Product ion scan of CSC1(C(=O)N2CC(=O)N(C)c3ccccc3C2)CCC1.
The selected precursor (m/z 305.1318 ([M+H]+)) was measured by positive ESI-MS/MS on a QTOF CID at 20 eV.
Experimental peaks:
73.011 <5> [C3H5S+]
101.042 <100> [C5H9S+]
120.081 <89> [C8H10N+]
149.108 <4> [C9H13N2+]
177.103 <39> [C10H13N2O+]
305.132 <17> [C16H21N2O2S+]
CCS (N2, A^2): 166.5
